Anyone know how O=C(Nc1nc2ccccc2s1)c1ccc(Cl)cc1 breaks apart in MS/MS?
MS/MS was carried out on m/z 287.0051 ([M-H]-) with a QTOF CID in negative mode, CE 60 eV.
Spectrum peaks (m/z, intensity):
110.999 3
121.001 4
148.010 100
150.002 13
178.998 2
179.002 5
CCS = 162.2
